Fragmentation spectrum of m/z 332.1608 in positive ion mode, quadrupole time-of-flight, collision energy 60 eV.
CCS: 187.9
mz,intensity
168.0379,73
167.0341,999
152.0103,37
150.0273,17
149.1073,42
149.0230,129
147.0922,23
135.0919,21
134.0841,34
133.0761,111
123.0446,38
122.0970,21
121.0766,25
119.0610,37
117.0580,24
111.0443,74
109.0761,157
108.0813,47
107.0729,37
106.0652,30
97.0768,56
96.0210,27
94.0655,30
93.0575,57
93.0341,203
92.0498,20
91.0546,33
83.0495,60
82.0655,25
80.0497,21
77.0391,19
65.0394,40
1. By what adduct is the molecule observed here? [M+H]+
2. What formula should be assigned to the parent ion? C17H22N3O4+
3. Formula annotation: C17H21N3O4
4. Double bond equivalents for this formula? 9
5. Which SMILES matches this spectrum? CCc1oc(C(=O)N2CCCC2c2cnn(C)c2C)cc1C(=O)O
